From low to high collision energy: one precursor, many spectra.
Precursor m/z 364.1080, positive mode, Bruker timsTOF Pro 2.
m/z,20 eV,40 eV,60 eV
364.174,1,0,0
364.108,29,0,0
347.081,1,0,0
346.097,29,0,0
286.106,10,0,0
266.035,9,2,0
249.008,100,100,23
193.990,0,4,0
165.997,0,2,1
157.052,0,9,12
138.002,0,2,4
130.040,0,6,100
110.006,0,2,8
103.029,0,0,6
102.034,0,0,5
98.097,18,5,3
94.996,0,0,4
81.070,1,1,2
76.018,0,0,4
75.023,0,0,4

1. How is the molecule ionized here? [M+H]+
2. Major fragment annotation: 346.097 C15H16N5O3S+, 249.008 C9H5N4O3S+, 157.052 C8H5N4+, 98.097 C6H12N+
3. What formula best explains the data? C15H17N5O4S
4. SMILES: O=C(NC1CCCCC1O)c1ccc2c(c1)S(=O)(=O)Nc1ncnn1-2
